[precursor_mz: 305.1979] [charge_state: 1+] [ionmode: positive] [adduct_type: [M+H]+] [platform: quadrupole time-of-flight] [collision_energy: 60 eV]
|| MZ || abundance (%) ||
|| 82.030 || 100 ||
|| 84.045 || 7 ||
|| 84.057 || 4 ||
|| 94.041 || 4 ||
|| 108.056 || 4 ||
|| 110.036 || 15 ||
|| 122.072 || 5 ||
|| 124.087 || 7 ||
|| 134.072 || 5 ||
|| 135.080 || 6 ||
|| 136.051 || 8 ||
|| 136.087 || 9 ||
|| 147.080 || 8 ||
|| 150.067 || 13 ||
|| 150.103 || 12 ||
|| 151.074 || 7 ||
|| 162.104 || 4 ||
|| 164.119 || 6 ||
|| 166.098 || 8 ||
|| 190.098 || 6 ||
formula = C16H24N4O2
groups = amide; pyrazole
smiles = Cc1cc(C(=O)Nc2cc(C(C)(C)C)nn2C(C)(C)C)on1
name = N-(1,3-di-tert-butyl-1H-pyrazol-5-yl)-3-methyl-1,2-oxazole-5-carboxamide
